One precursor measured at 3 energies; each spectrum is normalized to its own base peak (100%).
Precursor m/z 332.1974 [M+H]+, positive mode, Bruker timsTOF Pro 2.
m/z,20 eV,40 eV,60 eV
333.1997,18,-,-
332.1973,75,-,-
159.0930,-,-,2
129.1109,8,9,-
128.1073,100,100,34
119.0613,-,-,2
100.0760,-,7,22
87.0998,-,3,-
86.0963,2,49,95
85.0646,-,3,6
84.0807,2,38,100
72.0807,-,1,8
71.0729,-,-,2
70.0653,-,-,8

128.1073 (C7H14NO+) rules the low-energy spectrum, and 84.0807 (C5H10N+) rules the high-energy one.
Assigned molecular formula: C18H25N3O3. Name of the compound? 2-(2-methyl-1,4-oxazepan-4-yl)-N-[2-(2-oxopyrrolidin-1-yl)phenyl]acetamide. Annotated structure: C1(=O)CCCN1c1ccccc1NC(=O)CN1CCCOC(C)C1.
